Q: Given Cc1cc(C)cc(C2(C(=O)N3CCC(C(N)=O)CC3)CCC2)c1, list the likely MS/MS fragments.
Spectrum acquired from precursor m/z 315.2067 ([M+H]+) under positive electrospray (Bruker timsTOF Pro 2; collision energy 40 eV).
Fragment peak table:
91.0548:70 105.0706:49 112.0765:26 115.0550:32 116.0624:59 117.0701:48 119.0860:96 129.0705:87 131.0861:999 144.0940:215 157.1023:31 159.1177:726
CCS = 177.7
